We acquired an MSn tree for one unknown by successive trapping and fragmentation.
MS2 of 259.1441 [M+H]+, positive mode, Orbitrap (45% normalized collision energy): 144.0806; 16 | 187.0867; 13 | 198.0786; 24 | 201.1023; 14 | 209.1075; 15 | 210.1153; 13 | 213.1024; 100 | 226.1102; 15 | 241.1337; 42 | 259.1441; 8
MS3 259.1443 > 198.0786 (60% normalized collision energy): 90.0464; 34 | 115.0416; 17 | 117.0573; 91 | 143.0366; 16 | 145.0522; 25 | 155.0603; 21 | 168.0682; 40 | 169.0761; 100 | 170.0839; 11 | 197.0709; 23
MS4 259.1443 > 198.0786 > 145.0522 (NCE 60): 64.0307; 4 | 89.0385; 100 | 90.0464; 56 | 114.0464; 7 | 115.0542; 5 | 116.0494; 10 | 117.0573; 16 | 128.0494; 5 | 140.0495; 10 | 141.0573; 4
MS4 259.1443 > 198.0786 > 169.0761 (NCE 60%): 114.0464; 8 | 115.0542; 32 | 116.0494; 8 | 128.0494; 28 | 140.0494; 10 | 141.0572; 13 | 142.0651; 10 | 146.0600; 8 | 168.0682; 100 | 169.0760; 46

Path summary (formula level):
C15H19N2O2+ -(C3H9O)-> C12H10N2O+ -(C3H3N)-> C9H7NO+
C15H19N2O2+ -(C3H9O)-> C12H10N2O+ -(CHO)-> C11H9N2+
{"formula": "C15H18N2O2", "smiles": "COc1cccc2c(N3CCCC(O)C3)nccc12"}
